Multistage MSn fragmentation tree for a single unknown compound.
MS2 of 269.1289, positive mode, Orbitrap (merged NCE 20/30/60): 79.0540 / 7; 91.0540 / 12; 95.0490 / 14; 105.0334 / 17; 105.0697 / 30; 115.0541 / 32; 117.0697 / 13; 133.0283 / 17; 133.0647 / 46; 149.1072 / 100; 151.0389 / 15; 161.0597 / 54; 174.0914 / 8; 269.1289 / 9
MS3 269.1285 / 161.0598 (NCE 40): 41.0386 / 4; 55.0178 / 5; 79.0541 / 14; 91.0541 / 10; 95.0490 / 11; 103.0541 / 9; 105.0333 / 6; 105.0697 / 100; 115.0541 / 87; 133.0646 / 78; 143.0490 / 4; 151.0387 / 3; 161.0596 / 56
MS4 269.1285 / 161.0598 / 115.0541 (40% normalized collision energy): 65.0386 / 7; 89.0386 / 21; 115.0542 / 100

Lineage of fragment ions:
C16H17N2O2+, minus C6H8N2 gives C10H9O2+, minus CH2O2 gives C9H7+
{"adduct": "[M+H]+", "formula": "C16H16N2O2", "smiles": "CN(C(=O)c1ccccc1OC1CC1)c1ccccn1"}
